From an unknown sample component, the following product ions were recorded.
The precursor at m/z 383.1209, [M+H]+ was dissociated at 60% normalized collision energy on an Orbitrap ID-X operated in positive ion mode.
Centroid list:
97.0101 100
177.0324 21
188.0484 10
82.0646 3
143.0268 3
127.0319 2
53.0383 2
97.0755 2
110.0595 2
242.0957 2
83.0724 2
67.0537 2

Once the [M+H]+ adduct is accounted for, M = 383.1209 - 1.0073 = 382.1136 Da.
Formula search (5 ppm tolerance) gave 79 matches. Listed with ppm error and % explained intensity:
C14H16F2N8OS +0.1 ppm, 100%
C16H19F5N2OS -0.5 ppm, 100%
C16H22N4O3S2 +0.8 ppm, 100%
C11H14F4N8O3 +2.9 ppm, 100%
Tie-break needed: C16H22N4O3S2 = C11H14F4N8O3 on fragment coverage. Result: C16H22N4O3S2 (+0.8 ppm, RDBE 8).
Interpreting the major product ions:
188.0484 C6H10N3O2S+, loss of C10H13NOS
97.0101 C5H5S+, loss of C11H18N4O3S
82.0646 C5H8N+, loss of C11H15N3O3S2
Substructures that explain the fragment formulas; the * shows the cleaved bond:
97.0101 *Cc1cccs1
82.0646 *C1CCN(*)CC1
Which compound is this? 1-[(1-ETHYL-1H-IMIDAZOL-4-YL)SULFONYL]-N-[(THIOPHEN-2-YL)METHYL]PIPERIDINE-4-CARBOXAMIDE, C16H22N4O3S2, SMILES CCn1cnc(S(=O)(=O)N2CCC(C(=O)NCc3cccs3)CC2)c1.
